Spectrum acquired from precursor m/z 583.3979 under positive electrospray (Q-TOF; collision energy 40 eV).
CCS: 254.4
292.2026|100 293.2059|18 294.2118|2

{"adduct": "[2M+H]+", "formula": "C16H25N3O2", "fragments": "292.2026 C16H26N3O2+"}
